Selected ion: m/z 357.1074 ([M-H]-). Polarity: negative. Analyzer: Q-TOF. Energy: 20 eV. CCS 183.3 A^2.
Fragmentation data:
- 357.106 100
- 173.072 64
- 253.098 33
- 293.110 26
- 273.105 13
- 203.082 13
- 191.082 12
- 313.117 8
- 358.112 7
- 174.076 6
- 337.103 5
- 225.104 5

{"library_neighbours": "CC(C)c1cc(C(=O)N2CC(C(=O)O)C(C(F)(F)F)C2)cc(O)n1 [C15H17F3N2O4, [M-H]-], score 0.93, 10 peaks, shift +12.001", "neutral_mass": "358.1140", "formula": "C16H17F3N2O4", "smiles": "CC(=O)NCc1ccc(C(=O)N2CC(C(=O)O)C(C(F)(F)F)C2)cc1"}
